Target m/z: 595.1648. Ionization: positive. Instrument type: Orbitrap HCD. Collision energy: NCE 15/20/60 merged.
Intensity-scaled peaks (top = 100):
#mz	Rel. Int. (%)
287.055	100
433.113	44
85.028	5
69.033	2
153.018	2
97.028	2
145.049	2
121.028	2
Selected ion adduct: [M+H]+. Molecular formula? C27H30O15. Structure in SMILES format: OCC1OC(Oc2c(-c3ccc(O)cc3)oc3cc(OC4OC(C)C(O)C(O)C4O)cc(O)c3c2=O)C(O)C(O)C1O. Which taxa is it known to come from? Vicia faba, Arabidopsis thaliana, Sinocrassula indica, Cleome droserifolia and others.
